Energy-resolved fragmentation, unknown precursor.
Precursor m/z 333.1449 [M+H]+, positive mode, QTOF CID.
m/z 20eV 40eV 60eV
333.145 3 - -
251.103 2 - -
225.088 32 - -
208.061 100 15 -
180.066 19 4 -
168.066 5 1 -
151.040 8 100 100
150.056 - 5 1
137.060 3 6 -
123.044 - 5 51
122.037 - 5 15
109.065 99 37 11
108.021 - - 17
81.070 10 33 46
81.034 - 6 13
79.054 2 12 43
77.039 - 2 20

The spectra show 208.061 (C10H10NO4+) as the strongest signal at low energy, with 151.040 (C8H7O3+) taking its place at high energy.
FRAGMENTS: 225.088 C10H13N2O4+, 208.061 C10H10NO4+, 180.066 C9H10NO3+, 151.040 C8H7O3+, 123.044 C7H7O2+, 122.037 C7H6O2+, 109.065 C7H9O+, 81.070 C6H9+
FORMULA: C17H20N2O5
SMILES: O=C(NC(C)Cc1ccco1)c1ccc(OCC(N)=O)c(OC)c1
